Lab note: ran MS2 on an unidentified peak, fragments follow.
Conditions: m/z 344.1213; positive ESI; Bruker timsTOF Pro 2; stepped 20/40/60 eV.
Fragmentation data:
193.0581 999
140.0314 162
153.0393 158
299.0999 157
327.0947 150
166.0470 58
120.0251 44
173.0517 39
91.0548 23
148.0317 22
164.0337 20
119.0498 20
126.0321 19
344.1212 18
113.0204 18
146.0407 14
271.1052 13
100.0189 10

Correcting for [M+H]+, the parent compound comes out at 344.1213 - 1.0073 = 343.1140 Da.
Elemental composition C18H15F2N3O2 (+2.3 ppm, RDBE 12), picked from 69 formulas within 10 ppm.
Fragment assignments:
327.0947 C18H13F2N2O2+, loss of ammonia (H3N)
299.0999 C17H13F2N2O+, loss of formamide (or NH3 + CO) (CH3NO)
193.0581 C10H7F2N2+, loss of C8H9NO2
Assign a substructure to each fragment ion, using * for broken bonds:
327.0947 *C(=O)Cc1cccc(OCc2ccn(-c3c(F)cccc3F)n2)c1
299.0999 *Cc1cccc(OCc2ccn(-c3c(F)cccc3F)n2)c1
193.0581 *Cc1ccn(-c2c(F)cccc2F)n1
Our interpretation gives 2-(3-{[1-(2,6-difluorophenyl)-1H-pyrazol-3-yl]methoxy}phenyl)acetamide (C18H15F2N3O2): NC(=O)Cc1cccc(OCc2ccn(-c3c(F)cccc3F)n2)c1
